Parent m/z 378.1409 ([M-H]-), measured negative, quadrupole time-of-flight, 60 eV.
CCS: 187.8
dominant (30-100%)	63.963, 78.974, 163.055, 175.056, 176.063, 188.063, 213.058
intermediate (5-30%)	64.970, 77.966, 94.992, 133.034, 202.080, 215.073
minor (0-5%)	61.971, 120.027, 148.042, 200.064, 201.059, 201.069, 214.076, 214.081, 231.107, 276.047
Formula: C17H22FN5O2S
Name: N-[3-(4-fluorophenyl)-5H,6H,7H,8H-[1,2,4]triazolo[4,3-a]pyridin-6-yl]piperidine-1-sulfonamide
Smiles: O=S(=O)(NC1CCc2nnc(-c3ccc(F)cc3)n2C1)N1CCCCC1
